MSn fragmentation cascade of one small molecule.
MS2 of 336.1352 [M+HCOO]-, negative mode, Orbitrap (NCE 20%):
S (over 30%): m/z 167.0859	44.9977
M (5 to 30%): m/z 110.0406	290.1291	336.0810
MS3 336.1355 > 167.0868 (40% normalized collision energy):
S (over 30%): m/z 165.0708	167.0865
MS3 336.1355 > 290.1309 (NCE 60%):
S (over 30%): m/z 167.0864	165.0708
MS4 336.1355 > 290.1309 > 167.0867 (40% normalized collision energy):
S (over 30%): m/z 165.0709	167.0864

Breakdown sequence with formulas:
C19H18N3O3- -(C6H7N3O3)-> C13H11-
C19H18N3O3- -(CH2O2)-> C18H16N3O- -(C5H5N3O)-> C13H11-
{"formula": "C18H17N3O", "smiles": "Cn1cc(NC(=O)C(c2ccccc2)c2ccccc2)cn1"}
